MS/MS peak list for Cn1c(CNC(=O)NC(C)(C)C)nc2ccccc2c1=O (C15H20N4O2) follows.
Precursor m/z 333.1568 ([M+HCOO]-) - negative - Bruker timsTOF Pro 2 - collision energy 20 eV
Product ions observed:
Product m/z: 188.0825; 214.0609; 287.1522
norm. int.: 100; 16; 77
CCS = 182.1
